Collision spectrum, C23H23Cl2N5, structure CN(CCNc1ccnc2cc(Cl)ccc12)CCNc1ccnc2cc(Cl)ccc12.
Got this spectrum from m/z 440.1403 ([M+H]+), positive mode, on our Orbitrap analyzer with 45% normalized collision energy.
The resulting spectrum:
205.053,100 (C11H10ClN2+)
262.111,28 (C14H17ClN3+)
58.065,11 (C3H8N+)
177.034,9
164.026,7 (C9H7ClN+)
179.036,4 (C9H8ClN2+)
